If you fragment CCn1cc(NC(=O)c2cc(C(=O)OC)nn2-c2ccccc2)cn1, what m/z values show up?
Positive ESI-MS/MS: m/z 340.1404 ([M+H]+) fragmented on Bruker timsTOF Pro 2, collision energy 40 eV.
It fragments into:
110.072, 6 | 116.050, 29 | 138.067, 8 | 142.053, 11 | 143.061, 19 | 171.056, 100 | 197.035, 7 | 199.051, 7 | 229.062, 10 | 280.084, 9 | 308.115, 84 | 326.125, 3
